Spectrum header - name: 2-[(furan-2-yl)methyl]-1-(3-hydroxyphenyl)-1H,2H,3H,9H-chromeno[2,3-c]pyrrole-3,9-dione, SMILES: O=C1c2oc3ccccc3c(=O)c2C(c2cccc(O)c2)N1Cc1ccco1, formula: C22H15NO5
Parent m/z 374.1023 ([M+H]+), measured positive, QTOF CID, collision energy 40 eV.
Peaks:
over 30%: 81.0345 [C5H5O+] 107.0499 [C7H7O+] 200.0350 [C11H6NO3+] | 5 to 30%: 123.0250 278.0821 [C17H12NO3+] 306.0778 [C18H12NO4+] | up to 5%: 158.0602 [C10H8NO+] 172.0407 [C10H6NO2+]
